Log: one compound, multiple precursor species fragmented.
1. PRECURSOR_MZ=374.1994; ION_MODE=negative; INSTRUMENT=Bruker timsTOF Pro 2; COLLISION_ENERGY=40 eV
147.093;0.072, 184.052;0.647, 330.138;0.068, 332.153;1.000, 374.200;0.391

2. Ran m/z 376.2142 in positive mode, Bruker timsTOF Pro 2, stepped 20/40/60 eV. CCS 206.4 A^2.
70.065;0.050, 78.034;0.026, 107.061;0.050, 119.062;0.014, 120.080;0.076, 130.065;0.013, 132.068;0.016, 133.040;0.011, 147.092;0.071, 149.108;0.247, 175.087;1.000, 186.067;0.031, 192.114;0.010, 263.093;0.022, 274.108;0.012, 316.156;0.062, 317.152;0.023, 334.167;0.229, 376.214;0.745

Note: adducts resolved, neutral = 375.2067 from 374.1994 as [M-H]-, 375.2069 from 376.2142 as [M+H]+.
FORMULA	C22H25N5O
FRAGMENTS	from the [M+H]+ precursor, 334.167 C19H20N5O+, 316.156 C19H18N5+, 175.087 C10H11N2O+, 149.108 C9H13N2+, 147.092 C9H11N2+
SMILES	CC(C)n1nc(-c2ccccc2)cc1NC(=O)c1ccc(N2CCCC2)nc1
